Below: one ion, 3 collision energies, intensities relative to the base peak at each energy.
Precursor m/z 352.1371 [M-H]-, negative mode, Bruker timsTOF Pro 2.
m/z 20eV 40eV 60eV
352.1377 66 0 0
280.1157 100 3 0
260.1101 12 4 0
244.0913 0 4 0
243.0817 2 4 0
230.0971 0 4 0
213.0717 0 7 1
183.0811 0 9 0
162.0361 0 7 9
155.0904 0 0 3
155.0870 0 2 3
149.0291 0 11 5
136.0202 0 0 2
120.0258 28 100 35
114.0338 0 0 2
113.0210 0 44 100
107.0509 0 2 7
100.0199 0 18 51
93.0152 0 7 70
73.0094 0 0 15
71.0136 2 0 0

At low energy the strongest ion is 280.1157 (C15H16F2NO2-), but at high energy 113.0210 (C6H3F2-) outgrows it.
Formula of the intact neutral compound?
C18H21F2NO4
Structure, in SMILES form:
c1ccc(CN(CCC(=O)O)C(=O)C2CC23CCOCC3)c(F)c1F
Molecule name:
3-{N-[(2,3-difluorophenyl)methyl]-1-{6-oxaspiro[2.5]octan-1-yl}formamido}propanoic acid
